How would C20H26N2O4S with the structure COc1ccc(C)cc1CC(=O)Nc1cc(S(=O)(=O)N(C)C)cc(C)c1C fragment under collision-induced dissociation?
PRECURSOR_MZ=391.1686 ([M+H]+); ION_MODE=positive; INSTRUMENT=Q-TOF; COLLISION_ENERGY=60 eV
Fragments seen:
strong (>30%): 105.070 [C8H9+] 224.108
medium (5-30%): 77.039 [C6H5+] 79.055 [C6H7+] 103.055 [C8H7+] 134.097 [C9H12N+] 135.081 [C9H11O+] 208.113
CCS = 200.1
